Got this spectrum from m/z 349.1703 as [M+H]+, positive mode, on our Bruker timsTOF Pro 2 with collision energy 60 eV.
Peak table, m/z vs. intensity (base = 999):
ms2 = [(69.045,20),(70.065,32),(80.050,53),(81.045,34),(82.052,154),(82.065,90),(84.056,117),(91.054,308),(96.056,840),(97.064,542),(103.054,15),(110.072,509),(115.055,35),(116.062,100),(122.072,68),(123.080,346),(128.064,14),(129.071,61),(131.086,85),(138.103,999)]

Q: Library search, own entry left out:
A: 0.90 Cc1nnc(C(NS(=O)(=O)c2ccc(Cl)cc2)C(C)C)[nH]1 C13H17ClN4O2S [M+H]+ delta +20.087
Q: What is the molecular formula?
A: C17H24N4O2S
Q: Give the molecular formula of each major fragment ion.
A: 138.103 C7H12N3+; 131.086 C10H11+; 129.071 C10H9+; 122.072 C6H8N3+; 116.062 C9H8+; 96.056 C4H6N3+; 91.054 C7H7+; 84.056 C3H6N3+
Q: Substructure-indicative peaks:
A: 91.054 = benzyl/tropylium
Q: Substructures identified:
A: sulfonamide, benzene ring
Q: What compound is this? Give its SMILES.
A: Cc1nnc(C(NS(=O)(=O)c2ccc3c(c2)CCCC3)C(C)C)[nH]1
Q: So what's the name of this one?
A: N-[2-methyl-1-(5-methyl-4H-1,2,4-triazol-3-yl)propyl]-5,6,7,8-tetrahydronaphthalene-2-sulfonamide
